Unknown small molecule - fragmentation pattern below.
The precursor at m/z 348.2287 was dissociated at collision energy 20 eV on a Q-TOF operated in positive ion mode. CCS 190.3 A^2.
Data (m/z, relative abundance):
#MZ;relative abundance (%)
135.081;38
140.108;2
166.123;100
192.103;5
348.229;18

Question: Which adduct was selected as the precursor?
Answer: [M+H]+
Question: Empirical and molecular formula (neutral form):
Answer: C19H29N3O3
Question: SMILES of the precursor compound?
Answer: CNC(=O)C1CCC(NC(=O)N(C)CCc2ccccc2OC)CC1
Question: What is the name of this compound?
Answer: 4-({[2-(2-methoxyphenyl)ethyl](methyl)carbamoyl}amino)-N-methylcyclohexane-1-carboxamide
